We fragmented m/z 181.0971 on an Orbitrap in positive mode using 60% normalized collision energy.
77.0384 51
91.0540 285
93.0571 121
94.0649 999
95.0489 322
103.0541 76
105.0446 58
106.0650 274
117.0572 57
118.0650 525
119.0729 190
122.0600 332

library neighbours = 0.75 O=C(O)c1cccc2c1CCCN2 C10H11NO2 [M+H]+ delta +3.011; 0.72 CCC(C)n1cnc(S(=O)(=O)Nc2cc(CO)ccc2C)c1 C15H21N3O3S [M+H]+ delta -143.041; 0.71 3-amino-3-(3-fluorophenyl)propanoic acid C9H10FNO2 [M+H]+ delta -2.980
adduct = [M+H]+
formula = C9H12N2O2
fragments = 118.0650 C8H8N+; 94.0649 C6H8N+; 91.0540 C7H7+
class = Amino acids, peptides, and analogues
np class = Amino acids and Peptides > Small peptides
smiles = Nc1ccc(CC(N)C(=O)O)cc1
name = 4-Amino-L-Phenylalanine
main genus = Vigna
